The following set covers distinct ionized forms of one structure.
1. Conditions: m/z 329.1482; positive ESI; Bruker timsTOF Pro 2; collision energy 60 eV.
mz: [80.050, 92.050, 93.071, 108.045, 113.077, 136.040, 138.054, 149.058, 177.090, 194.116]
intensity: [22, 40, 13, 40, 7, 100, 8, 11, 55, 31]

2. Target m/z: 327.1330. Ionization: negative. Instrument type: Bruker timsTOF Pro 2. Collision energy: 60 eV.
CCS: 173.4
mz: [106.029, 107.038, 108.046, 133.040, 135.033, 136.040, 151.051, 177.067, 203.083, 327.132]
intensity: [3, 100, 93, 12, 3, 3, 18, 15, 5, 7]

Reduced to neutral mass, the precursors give 328.1409 from 329.1482 as [M+H]+; 328.1403 from 327.1330 as [M-H]-.
Q: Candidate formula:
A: C16H19F3N2O2
Q: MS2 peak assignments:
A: from the [M-H]- precursor, 177.067 C9H9N2O2-, 151.051 C7H7N2O2-, 133.040 C7H5N2O-, 108.046 C6H6NO-, 107.038 C6H5NO-
Q: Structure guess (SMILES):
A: Cc1cncc(C(=O)N2C3CCC2CC(CC(F)(F)F)C3)c1O
